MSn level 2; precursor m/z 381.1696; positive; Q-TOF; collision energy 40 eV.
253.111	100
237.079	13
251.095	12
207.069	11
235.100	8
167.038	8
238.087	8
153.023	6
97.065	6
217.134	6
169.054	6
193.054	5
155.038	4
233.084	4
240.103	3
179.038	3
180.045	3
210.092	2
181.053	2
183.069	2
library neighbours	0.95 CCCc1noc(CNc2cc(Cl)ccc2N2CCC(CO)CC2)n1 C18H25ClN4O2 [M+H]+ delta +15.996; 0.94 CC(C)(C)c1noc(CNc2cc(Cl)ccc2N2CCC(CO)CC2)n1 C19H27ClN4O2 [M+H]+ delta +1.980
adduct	[M+H]+
candidate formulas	C13H28ClF3N4OS (-0.3 ppm), C18H25ClN4O3 (+2.1 ppm), C11H27F2N4O6P (-3.4 ppm); 102 CHNOPSFCl formulas within 10 ppm
formula	C18H25ClN4O3
fragments	253.111 C13H18ClN2O+; 251.095 C13H16ClN2O+; 237.079 C12H14ClN2O+; 235.100 C13H16ClN2+; 207.069 C11H12ClN2+; 167.038 C8H8ClN2+; 153.023 C7H6ClN2+; 97.065 C6H9O+
groups	alcohol; methoxy; aniline nitrogen; benzene ring; piperidine; aryl chloride
smiles	N1(c2ccc(Cl)cc2NCc2nc(CCOC)no2)CCC(CO)CC1
